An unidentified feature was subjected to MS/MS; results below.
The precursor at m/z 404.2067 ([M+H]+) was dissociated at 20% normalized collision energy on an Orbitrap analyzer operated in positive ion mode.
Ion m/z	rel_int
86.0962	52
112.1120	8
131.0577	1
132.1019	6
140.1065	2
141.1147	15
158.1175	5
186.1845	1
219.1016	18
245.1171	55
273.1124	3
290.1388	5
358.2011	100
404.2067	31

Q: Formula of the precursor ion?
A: C22H30NO6+
Q: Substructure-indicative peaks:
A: 86.0962 = leucine/isoleucine immonium
Q: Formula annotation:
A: C22H29NO6
Q: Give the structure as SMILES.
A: CCCc1cc(=O)oc2c(C)c(OC(C)C(=O)NC(C(=O)O)C(C)CC)ccc12
Q: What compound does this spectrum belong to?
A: EiM07-16925
